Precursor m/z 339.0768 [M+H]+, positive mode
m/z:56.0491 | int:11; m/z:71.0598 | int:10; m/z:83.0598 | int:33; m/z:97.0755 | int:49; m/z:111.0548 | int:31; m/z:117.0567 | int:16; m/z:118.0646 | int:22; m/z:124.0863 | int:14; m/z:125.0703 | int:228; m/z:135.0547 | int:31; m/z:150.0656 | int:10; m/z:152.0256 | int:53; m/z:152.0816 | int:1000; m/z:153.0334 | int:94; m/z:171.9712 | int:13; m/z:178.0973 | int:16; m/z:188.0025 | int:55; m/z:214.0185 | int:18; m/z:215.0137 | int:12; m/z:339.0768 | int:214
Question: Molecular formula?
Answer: C15H16Cl2N4O
Question: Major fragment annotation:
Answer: 188.0025 C8H8Cl2N+; 152.0816 C7H10N3O+; 152.0256 C8H7ClN+; 111.0548 C5H7N2O+; 83.0598 C4H7N2+
Question: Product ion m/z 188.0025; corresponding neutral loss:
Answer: C7H9N3O
Question: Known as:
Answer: 3-[4-(2,3-dichlorophenyl)piperazin-1-yl]-1-methyl-1,2-dihydropyrazin-2-one
Question: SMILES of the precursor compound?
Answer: Cn1ccnc(N2CCN(c3cccc(Cl)c3Cl)CC2)c1=O
Question: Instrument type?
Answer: Orbitrap ID-X
Question: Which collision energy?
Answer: NCE 20/30/60 merged
